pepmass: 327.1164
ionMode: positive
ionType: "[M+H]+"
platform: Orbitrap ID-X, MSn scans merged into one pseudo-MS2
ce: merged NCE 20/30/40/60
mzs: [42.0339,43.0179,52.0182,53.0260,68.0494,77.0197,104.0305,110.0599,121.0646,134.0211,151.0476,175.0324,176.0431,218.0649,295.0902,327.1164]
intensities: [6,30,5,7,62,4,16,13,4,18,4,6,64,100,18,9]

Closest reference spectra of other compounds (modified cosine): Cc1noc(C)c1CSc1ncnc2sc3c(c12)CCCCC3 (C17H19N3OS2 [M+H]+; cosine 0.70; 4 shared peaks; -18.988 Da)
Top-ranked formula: C13H13F3N6O
Annotated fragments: 295.0902 C12H10F3N6+; 218.0649 C7H7F3N5+; 110.0599 C6H8NO+; 68.0494 C4H6N+; 53.0260 C3H3N+; 52.0182 C3H2N+; 42.0339 C2H4N+
Structure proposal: Cc1noc(C)c1CN(C)c1cc(C(F)(F)F)nc2ncnn12
